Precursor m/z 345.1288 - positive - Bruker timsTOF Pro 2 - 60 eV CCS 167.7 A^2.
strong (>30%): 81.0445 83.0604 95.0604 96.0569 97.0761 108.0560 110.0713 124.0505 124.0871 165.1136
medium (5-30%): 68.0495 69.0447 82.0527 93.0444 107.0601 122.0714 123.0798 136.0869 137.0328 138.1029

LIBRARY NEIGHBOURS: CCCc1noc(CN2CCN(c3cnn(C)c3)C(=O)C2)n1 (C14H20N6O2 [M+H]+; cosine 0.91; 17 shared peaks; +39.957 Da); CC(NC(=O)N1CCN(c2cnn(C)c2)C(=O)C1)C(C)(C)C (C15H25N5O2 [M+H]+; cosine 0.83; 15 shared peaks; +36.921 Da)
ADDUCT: [M+H]+
CANDIDATE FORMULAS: C13H15F3N6O2 (+1.9 ppm), C13H26FO5PS (-2.1 ppm), C18H20N2O3S (+6.0 ppm), C14H24F3O2PS (+8.3 ppm), C12H23ClF2N4OS (-9.9 ppm); 83 CHNOPSFCl formulas within 10 ppm
FORMULA: C13H15F3N6O2
PRECURSOR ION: C13H16F3N6O2+
FRAGMENTS: 165.1136 C8H13N4+; 124.0871 C6H10N3+; 124.0505 C5H6N3O+; 110.0713 C5H8N3+; 83.0604 C4H7N2+
SMILES: Cn1cc(N2CCN(Cc3nc(CC(F)(F)F)no3)CC2=O)cn1
